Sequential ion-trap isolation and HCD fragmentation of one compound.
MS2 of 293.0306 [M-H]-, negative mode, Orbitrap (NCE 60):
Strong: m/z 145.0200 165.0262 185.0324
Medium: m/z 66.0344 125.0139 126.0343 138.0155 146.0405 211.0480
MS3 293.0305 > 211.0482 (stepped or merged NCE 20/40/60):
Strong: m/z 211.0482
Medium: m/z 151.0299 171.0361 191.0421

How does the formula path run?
C11H9ClF3N2O2- -(CH3ClO2)-> C10H6F3N2-
FORMULA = C11H10ClF3N2O2
SMILES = O=C(O)C1CCCN1c1ncc(C(F)(F)F)cc1Cl
NAME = 1-[3-chloro-5-(trifluoromethyl)pyridin-2-yl]-pyrrolidine-2-carboxylic acid
